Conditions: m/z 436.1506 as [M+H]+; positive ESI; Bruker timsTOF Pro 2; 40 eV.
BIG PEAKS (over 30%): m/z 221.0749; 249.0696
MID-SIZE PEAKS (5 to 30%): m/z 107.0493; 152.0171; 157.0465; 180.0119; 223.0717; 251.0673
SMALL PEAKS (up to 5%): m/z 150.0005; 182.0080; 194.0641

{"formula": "C21H23F2N3O3S", "diagnostic_ions": "107.0493 = hydroxybenzyl", "smiles": "N1(C(=O)c2ccc(SCC(=O)N(C)Cc3ccc(OC(F)F)cc3)nc2)CCCC1", "name": "N-{[4-(difluoromethoxy)phenyl]methyl}-N-methyl-2-{[5-(pyrrolidine-1-carbonyl)pyridin-2-yl]sulfanyl}acetamide"}
